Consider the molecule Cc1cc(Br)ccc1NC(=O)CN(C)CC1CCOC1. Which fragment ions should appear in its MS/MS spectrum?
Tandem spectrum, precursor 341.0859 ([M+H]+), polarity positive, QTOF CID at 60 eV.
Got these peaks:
[83.0487] 0.36 C5H7O+, [90.0458] 0.06 C7H6+, [91.0548] 0.21 C7H7+, [118.0649] 0.47 C8H8N+, [119.0726] 0.59 C8H9N+, [146.0616] 0.05 C9H8NO+,
[168.9665] 0.15 C7H6Br+, [197.9916] 1.00 C8H9BrN+
